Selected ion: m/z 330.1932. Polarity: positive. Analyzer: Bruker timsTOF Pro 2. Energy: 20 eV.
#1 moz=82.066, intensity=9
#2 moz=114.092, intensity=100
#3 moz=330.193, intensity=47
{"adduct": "[M+H]+", "formula": "C17H23N5O2", "fragments": "114.092 C6H12NO+; 82.066 C5H8N+", "rdbe": "9", "groups": "amide; methoxy; tertiary amine; nitrile; pyridine; piperazine; pyrrolidine", "smiles": "COC1CC(C(=O)N2CCN(c3ccc(C#N)nc3)CC2)N(C)C1"}
